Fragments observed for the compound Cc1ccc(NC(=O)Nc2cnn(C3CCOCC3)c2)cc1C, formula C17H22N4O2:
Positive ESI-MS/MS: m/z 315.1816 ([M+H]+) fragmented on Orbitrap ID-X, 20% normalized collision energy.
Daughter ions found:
{"mz_values": [84.0554,85.0646,96.0553,122.0961,168.1130,194.0921,231.1237,243.1237,315.1810],
 "intensity_values": [3,3,3,6,3,9,46,19,100],
 "label": ["C3H6N3+","C5H9O+","C4H6N3+","C8H12N+","C8H14N3O+","C9H12N3O2+","C12H15N4O+","C13H15N4O+","C17H23N4O2+"]}
